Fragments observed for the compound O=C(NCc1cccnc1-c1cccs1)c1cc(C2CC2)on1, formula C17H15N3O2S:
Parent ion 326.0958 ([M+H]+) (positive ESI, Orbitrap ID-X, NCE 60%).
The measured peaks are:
mz,intensity
130.0648,26
141.0570,5
147.0261,10
173.0294,27
174.0371,100
